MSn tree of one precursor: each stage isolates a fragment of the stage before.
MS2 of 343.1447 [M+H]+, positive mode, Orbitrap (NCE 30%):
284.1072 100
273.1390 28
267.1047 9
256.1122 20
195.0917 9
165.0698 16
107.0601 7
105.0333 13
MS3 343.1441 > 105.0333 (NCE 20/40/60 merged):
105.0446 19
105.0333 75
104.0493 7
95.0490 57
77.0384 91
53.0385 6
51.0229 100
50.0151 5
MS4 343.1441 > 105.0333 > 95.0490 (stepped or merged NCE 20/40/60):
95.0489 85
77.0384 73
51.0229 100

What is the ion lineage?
C22H19N2O2+ -(C15H14N2O)-> C7H5O+
- Composition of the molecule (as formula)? C22H18N2O2
- Inferred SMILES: CC1=NN(c2ccccc2)C(=O)C(c2ccccc2)(c2ccccc2)O1
- What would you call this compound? 2-methyl-4,6,6-triphenyl-4H-1,3,4-oxadiazin-5(6H)-one
